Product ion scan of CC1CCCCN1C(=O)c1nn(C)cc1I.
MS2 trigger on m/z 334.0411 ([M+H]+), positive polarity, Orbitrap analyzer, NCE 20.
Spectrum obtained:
234.936;47, 251.963;4, 263.963;9, 334.041;100
